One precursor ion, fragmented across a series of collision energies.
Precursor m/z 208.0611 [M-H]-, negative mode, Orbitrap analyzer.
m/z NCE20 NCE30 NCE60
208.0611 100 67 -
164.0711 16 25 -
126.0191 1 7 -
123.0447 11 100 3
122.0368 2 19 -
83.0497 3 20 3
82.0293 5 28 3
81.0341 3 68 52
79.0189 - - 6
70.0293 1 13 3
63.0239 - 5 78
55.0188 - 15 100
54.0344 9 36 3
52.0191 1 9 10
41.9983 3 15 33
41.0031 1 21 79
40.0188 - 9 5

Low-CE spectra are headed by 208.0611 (C10H10NO4-); high-CE spectra are headed by 55.0188 (C3H3O-).
For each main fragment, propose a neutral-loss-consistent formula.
164.0711 C9H10NO2-; 122.0368 C7H6O2-; 83.0497 C5H7O-; 82.0293 C4H4NO-; 81.0341 C5H5O-; 70.0293 C3H4NO-; 63.0239 C5H3-; 55.0188 C3H3O-
Provide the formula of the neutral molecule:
C10H11NO4
What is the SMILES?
Cc1ccoc1C(=O)NC1(C(=O)O)CC1
